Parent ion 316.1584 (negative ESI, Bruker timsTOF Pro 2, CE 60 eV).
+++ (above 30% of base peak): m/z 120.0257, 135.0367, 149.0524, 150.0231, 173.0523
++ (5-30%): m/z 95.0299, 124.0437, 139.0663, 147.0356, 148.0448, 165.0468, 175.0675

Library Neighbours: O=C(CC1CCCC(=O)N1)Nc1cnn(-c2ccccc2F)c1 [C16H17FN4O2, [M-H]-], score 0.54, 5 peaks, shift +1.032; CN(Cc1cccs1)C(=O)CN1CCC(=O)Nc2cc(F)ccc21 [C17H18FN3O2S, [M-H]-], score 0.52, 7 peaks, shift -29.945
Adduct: [M-H]-
Neutral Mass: 317.1652
Formula: C16H20FN5O
Smiles: CC(C)c1nc(CN2CCC(=O)N(C)c3cc(F)ccc32)n[nH]1
